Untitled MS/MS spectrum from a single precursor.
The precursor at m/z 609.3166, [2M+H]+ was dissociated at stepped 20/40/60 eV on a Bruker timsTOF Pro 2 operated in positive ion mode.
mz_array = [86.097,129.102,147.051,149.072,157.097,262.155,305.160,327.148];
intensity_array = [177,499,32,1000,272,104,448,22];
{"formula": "C15H20N4O3", "groups": "amide; urea; benzene ring", "smiles": "CCC(C)C(NC(N)=O)C(=O)Nc1ccc2oc(C)nc2c1"}
